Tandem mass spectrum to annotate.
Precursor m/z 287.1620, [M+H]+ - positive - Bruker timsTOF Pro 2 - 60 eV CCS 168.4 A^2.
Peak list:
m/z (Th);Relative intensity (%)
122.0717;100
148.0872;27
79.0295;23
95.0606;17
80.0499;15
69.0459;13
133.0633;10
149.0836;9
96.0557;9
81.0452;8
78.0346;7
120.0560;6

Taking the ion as [M+H]+, the neutral mass is 287.1620 - 1.0073 = 286.1547 Da.
Got 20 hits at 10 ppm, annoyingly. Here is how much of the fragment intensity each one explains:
C14H18N6O +1.8 ppm, 100%
C11H19FN6O2 -2.2 ppm, 100%
C12H23N4O2P -4.0 ppm, 100%
C11H22N6OS -10.0 ppm, 100%
Fragment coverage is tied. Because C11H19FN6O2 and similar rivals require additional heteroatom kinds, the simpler C14H18N6O is chosen (+1.8 ppm; RDBE 9).
Fragments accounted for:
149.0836 C7H9N4+, loss of C7H10N2O
148.0872 C8H10N3+, loss of C6H9N3O
122.0717 C6H8N3+, loss of C8H11N3O
96.0557 C4H6N3+, loss of C10H13N3O
95.0606 C5H7N2+, loss of C9H12N4O
81.0452 C4H5N2+, loss of C10H14N4O
80.0499 C5H6N+, loss of C9H13N5O
79.0295 C4H3N2+, loss of C10H16N4O
69.0459 C3H5N2+, loss of C11H14N4O
Substructure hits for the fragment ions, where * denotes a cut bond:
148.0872 *CCN(CC*)c1ncccn1
96.0557 *N(*)c1ncccn1
95.0606 *CCn1cccn1
81.0452 *Cn1cccn1
So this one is 3-(1H-pyrazol-1-yl)-1-[4-(pyrimidin-2-yl)piperazin-1-yl]propan-1-one, C14H18N6O, with SMILES O=C(CCn1cccn1)N1CCN(c2ncccn2)CC1.
